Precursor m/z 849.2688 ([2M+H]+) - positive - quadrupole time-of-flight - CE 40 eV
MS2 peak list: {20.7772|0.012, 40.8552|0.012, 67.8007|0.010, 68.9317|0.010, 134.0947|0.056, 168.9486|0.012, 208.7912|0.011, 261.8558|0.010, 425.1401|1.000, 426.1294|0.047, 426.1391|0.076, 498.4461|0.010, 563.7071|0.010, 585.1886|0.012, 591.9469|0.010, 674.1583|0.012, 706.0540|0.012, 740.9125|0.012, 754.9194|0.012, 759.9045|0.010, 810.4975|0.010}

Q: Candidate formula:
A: C20H20N6O3S
Q: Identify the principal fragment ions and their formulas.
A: 134.0947 C9H12N+
Q: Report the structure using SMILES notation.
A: CN1CCN(C(=O)c2nc3n(n2)-c2ccccc2S(=O)(=O)N3)C(c2ccccc2)C1
